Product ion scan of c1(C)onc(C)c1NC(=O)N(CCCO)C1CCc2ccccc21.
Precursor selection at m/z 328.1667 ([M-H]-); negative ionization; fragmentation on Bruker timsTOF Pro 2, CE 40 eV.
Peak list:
mz <- c(70.0302, 95.0252, 96.0441, 97.0154, 98.0249, 111.0567, 115.0551, 116.0630, 123.0200, 123.0579, 130.0668, 137.0362, 138.0429, 142.0657, 156.0533, 168.1168)
y <- c(28, 8, 5, 17, 94, 30, 31, 3, 23, 7, 3, 4, 100, 38, 6, 5)
CCS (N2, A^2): 180.8
